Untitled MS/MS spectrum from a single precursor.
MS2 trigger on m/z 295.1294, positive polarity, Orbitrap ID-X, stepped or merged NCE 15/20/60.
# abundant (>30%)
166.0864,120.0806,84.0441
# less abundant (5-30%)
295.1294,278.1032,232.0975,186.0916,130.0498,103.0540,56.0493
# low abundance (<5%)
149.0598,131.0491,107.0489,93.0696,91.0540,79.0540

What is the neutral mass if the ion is [M+H]+? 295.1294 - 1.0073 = 294.1221 Da.
Tolerance 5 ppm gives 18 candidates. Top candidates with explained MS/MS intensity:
C14H18N2O5 +1.9 ppm, 100%
C12H20F2N2O2S +2.6 ppm, 90%
C15H14N6O -2.7 ppm, 63%
C7H16ClFN10 -3.6 ppm, 45%
The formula C14H18N2O5 best accounts for the observed fragments, at +1.9 ppm and RDBE 7.
Fragment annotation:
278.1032 C14H16NO5+, loss of ammonia (H3N)
186.0916 C12H12NO+, loss of C2H7NO4
166.0864 C9H12NO2+, loss of pyroglutamic acid (C5H7NO3)
130.0498 C5H8NO3+, loss of C9H11NO2
120.0806 C8H10N+, loss of C6H9NO5; phenylalanine immonium
103.0540 C8H7+, loss of C6H12N2O5
84.0441 C4H6NO+, loss of C10H13NO4
Superclass/class: Organic acids and derivatives > Carboxylic acids and derivatives > Amino acids, peptides, and analogues
Name: H-gamma-glu-phe-oh; Formula: C14H18N2O5; SMILES: NC(CCC(=O)NC(Cc1ccccc1)C(=O)O)C(=O)O
